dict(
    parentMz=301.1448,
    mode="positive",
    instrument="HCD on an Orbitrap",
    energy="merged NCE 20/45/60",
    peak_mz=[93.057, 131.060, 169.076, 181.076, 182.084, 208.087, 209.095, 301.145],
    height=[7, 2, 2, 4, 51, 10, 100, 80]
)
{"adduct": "[M+H]+", "neutral_mass": "300.1375", "fragments": "209.095 C13H11N3+, 208.087 C13H10N3+, 182.084 C12H10N2+, 181.076 C12H9N2+, 93.057 C6H7N+", "formula": "C19H16N4", "rdbe": "14", "name": "4-{imidazo[1,2-a]pyridin-2-yl}-N-[(pyridin-3-yl)methyl]aniline", "smiles": "c1cncc(CNc2ccc(-c3cn4ccccc4n3)cc2)c1"}
